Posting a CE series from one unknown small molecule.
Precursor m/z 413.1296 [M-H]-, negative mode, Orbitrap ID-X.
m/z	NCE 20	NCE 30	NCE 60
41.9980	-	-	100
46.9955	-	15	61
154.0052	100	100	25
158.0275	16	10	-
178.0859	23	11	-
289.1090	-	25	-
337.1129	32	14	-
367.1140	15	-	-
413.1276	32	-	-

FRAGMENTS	337.1129 C17H22ClN2OS-, 178.0859 C10H12NO2-, 158.0275 C6H8NO2S-, 46.9955 CH3S-, 41.9980 CNO-
FORMULA	C19H27ClN2O4S
SMILES	COC(=O)C(CCSC)NC(=O)C(CC(C)C)NC(=O)c1ccc(Cl)cc1
